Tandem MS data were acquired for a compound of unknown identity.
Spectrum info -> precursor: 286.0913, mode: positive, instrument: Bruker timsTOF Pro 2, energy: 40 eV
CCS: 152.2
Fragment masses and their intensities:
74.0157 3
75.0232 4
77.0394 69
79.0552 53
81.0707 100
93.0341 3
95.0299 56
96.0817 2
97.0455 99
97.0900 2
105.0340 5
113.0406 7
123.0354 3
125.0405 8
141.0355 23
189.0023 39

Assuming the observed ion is [M+H]+, M is 286.0913 - 1.0073 = 285.0840 Da.
Accurate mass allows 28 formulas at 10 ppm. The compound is C13H16FNO3S (+1.9 ppm, 6 rings plus double bonds).
With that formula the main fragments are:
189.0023 C7H6FO3S+, loss of C6H11N
125.0405 C7H6FO+, loss of C6H11NO2S
113.0406 C6H6FO+, loss of C7H11NO2S
105.0340 C7H5O+, loss of C6H12FNO2S
97.0455 C6H6F+, loss of C7H11NO3S
95.0299 C6H4F+, loss of C7H13NO3S
81.0707 C6H9+, loss of C7H8FNO3S
75.0232 C6H3+, loss of C7H14FNO3S
The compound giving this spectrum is 7-(3-fluoro-2-methoxybenzenesulfonyl)-7-azabicyclo[2.2.1]heptane, C13H16FNO3S, SMILES COc1c(F)cccc1S(=O)(=O)N1C2CCC1CC2.
